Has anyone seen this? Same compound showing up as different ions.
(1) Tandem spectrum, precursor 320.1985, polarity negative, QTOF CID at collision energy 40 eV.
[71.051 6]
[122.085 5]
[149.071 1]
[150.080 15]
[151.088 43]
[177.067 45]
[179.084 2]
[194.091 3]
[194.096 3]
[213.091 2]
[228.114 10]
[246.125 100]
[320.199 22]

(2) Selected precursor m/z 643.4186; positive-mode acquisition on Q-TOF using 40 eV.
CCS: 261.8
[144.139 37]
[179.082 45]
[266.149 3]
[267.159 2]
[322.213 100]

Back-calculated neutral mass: 321.2058 from 320.1985 as [M-H]-; 321.2057 from 643.4186 as [2M+H]+.
{"formula": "C17H27N3O3", "fragments": "from the [2M+H]+ precursor, 322.213 C17H28N3O3+, 179.082 C9H11N2O2+, 144.139 C8H18NO+", "smiles": "Cc1nc(C(C)C)[nH]c(=O)c1C(=O)N1CCC(OCC(C)C)C1"}
